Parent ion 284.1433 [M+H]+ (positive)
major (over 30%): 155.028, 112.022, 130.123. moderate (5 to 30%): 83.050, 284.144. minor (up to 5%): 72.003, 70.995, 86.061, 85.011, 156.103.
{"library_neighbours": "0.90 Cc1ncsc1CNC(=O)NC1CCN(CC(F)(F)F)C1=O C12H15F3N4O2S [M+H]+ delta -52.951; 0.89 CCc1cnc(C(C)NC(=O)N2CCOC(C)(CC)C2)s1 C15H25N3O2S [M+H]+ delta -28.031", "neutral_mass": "283.1354", "formula": "C13H21N3O2S", "fragments": "155.028 C6H7N2OS+, 130.123 C7H16NO+, 112.022 C5H6NS+, 83.050 C5H7O+", "smiles": "CCN(CC1CCOC1)C(=O)NCc1nc(C)cs1", "name": "3-ethyl-1-[(4-methyl-1,3-thiazol-2-yl)methyl]-3-[(oxolan-3-yl)methyl]urea", "instrument": "Bruker timsTOF Pro 2", "collision_energy": "stepped 20/40/60 eV", "ccs": "163.5"}
